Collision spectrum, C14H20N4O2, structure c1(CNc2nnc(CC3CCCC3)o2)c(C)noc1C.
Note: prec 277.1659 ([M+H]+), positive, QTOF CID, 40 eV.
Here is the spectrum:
abundant (> 30 %) at m/z 68.0502 [C4H6N+] 110.0602 [C6H8NO+] 168.1137 [C8H14N3O+].
less abundant (5–30 %) at m/z 151.0869 [C8H11N2O+] 67.0550 [C5H7+].
low abundance (≤ 5 %) at m/z 81.0704 [C6H9+] 125.1077 [C7H13N2+] 83.0859 [C6H11+].
Collision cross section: 170.8
